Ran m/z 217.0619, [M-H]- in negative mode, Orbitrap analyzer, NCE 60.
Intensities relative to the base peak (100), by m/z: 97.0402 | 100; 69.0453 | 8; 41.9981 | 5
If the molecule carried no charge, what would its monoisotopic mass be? 218.0691
Any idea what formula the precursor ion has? C11H9N2O3-
What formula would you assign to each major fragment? 97.0402 C4H5N2O-, 69.0453 C3H5N2-, 41.9981 CNO-
Formula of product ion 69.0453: C3H5N2-
How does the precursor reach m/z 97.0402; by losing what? C7H4O2
What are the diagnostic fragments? 41.9981 = cyanate
Deduce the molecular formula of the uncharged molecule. C11H10N2O3
RDBE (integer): 8
Functional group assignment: carboxylic acid, benzene ring, imidazole
Proposed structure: Cc1c[nH]c(=O)n1-c1cccc(C(=O)O)c1
